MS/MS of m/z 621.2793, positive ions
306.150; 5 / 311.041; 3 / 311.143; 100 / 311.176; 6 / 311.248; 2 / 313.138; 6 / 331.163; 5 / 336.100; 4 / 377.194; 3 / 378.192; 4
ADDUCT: [2M+H]+
FORMULA: C15H22N2O3S
INSTRUMENT: Bruker timsTOF Pro 2
COLLISION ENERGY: 20 eV
CCS: 242.9
